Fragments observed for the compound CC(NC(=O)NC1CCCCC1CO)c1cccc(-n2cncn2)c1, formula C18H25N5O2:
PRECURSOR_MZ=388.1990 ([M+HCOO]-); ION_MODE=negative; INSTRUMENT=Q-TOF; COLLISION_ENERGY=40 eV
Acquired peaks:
144.057 999 C8H6N3-
186.068 622 C10H8N3O-
109.066 550 C7H9O-
160.088 526 C9H10N3-
213.078 420 C11H9N4O-
143.061 341 C9H7N2-
126.092 225 C7H12NO-
154.088 128 C8H12NO2-
117.045 90
342.195 56 C18H24N5O2-
211.086 36
198.055 34
219.161 30
187.095 28
214.077 25
128.107 25 C7H14NO-
